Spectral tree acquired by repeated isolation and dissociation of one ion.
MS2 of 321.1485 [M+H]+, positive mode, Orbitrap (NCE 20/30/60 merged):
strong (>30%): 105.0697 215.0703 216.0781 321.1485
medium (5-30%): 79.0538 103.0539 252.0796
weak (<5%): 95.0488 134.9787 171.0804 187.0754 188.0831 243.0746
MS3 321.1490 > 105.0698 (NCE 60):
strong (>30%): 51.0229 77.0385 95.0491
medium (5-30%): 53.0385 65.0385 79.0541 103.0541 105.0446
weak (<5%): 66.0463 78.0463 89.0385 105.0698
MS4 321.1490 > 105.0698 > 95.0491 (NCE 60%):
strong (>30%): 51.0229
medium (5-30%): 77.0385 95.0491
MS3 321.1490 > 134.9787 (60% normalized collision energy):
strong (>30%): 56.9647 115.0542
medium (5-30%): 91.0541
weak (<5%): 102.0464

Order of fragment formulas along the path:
C21H21O3+ -(C13H12O3)-> C8H9+
So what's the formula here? C21H20O3. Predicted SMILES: Cc1cccc(COc2cc(C)cc3oc(=O)c4c(c23)CCC4)c1.
